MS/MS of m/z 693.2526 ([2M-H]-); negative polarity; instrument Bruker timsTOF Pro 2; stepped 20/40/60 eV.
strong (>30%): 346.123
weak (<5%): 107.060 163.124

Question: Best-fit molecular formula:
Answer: C17H21N3O3S
Question: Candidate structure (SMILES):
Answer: CC(C)(C)n1cc(C2C(C(=O)O)CC(=O)N2Cc2ccsc2)cn1
